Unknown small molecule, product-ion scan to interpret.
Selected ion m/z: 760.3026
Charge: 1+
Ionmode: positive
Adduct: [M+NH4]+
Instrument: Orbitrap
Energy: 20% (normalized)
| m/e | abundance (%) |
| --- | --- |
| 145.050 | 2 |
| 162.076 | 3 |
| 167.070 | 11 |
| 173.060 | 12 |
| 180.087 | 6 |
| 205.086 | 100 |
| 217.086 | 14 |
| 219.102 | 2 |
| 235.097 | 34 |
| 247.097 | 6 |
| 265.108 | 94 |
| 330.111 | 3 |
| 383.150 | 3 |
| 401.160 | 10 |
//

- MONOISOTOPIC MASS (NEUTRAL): 742.2684
- Report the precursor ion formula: C34H50NO18+
- For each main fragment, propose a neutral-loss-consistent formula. 265.108 C14H17O5+, 235.097 C13H15O4+, 217.086 C13H13O3+, 205.086 C12H13O3+, 173.060 C11H9O2+
- Can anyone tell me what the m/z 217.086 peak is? C13H13O3+
- Seeing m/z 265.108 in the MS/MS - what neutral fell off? C20H33NO13
- Formula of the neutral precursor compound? C34H46O18
- Count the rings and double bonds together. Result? 12
- So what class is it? Lignan glycosides
- Identify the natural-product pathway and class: Shikimates and Phenylpropanoids; Lignans
- Which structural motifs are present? alcohol; methoxy; glycoside; benzene ring
- 2D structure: COc1cc(C2OCC3C(c4cc(OC)c(OC5OC(CO)C(O)C(O)C5O)c(OC)c4)OCC23)cc(OC)c1OC1OC(CO)C(O)C(O)C1O
- Identity: Liriodendrin
